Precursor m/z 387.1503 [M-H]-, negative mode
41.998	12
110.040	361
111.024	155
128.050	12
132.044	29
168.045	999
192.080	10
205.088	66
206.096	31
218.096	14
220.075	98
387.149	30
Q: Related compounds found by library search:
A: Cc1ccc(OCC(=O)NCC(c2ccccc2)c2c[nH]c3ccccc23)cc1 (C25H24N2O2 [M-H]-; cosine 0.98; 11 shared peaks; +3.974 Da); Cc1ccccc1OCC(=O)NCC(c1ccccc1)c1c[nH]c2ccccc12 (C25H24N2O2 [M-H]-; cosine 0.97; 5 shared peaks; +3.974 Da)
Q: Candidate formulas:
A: C11H26ClFN8O2S (+1.0 ppm), C16H31ClF2N2S2 (-2.4 ppm), C24H21FN2O2 (-2.9 ppm), C10H29N8O2PS2 (-4.3 ppm); 59 CHNOPSFCl formulas within 5 ppm
Q: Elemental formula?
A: C24H21FN2O2
Q: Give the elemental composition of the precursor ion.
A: C24H20FN2O2-
Q: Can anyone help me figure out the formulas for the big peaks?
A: 206.096 C15H12N-; 205.088 C15H11N-
Q: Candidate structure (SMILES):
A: O=C(COc1ccc(F)cc1)NCC(c1ccccc1)c1c[nH]c2ccccc12
Q: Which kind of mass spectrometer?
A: Orbitrap ID-X
Q: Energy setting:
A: 30% (normalized)
